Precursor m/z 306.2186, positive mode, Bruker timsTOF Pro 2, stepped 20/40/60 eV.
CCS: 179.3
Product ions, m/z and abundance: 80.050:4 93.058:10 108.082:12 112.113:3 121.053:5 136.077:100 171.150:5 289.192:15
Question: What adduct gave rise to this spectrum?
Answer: [M+H]+
Question: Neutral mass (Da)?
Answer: 305.2103
Question: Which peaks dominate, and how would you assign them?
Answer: 289.192 C17H25N2O2+, 136.077 C8H10NO+, 108.082 C7H10N+
Question: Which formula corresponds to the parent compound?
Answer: C17H27N3O2
Question: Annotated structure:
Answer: CC(C)c1[nH]ccc1C(=O)NC(CC(N)=O)C1CCCCC1
